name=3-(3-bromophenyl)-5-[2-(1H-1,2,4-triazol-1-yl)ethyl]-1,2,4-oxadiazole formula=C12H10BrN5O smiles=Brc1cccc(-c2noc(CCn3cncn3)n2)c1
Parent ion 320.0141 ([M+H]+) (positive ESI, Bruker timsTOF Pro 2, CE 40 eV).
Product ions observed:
- >30%: 154.950 [C6H4Br+],208.972 [C8H6BrN2+],222.951 [C8H4BrN2O+]
- 5-30%: 182.956,194.956 [C7H4BrN2+]
- <5%: 70.040 [C2H4N3+],181.960,222.987 [C9H8BrN2+],248.978,250.982 [C10H8BrN2O+]
Ion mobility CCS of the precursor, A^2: 169.3
